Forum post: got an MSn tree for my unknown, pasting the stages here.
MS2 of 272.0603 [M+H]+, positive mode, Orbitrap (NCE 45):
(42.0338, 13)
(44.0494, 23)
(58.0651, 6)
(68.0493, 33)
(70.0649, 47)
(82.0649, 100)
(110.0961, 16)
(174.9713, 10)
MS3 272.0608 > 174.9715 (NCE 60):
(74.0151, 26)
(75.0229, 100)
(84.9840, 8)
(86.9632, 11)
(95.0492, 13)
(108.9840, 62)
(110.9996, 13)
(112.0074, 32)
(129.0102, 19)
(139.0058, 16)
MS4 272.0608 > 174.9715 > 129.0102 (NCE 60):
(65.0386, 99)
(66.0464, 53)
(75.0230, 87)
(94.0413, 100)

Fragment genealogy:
C13H16Cl2NO+ -(C6H11N)-> C7H5Cl2O+
Deduce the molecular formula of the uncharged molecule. C13H15Cl2NO
Into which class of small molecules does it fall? Halobenzenes
Give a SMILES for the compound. C(C#C)N(C)CCCOc1ccc(Cl)cc1Cl
Structure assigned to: Clorgiline
